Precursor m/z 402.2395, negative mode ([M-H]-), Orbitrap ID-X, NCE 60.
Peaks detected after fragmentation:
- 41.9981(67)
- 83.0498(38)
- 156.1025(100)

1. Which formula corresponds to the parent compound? C22H33N3O4
2. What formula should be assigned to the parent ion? C22H32N3O4-
3. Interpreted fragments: 156.1025 C8H14NO2-, 83.0498 C5H7O-, 41.9981 CNO-
4. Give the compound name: HDAC-IN-3
5. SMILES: O=C(CCc1ccc(CNC(C(=O)OC2CCCC2)C2CCCCC2)cn1)NO
